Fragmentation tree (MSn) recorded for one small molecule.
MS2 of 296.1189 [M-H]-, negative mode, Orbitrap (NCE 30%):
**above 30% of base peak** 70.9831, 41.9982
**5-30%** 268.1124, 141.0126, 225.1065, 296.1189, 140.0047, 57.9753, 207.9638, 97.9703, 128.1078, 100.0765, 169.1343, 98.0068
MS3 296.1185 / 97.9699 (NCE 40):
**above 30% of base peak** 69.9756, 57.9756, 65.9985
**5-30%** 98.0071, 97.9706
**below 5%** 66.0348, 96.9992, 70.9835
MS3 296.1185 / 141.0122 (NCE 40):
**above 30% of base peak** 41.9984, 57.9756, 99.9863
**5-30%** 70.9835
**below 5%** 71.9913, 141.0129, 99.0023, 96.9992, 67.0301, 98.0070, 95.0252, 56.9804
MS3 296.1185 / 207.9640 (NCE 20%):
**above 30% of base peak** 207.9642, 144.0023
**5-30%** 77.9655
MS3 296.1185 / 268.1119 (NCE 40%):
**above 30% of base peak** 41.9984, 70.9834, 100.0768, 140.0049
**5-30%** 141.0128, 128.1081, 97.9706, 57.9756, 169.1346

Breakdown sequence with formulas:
C12H18N5O2S-, minus N2 gives C12H18N3O2S-
Composition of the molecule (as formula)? C12H19N5O2S. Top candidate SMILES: s1nncc1NC(=O)N1CCN(C(=O)C(C)(C)C)CC1.
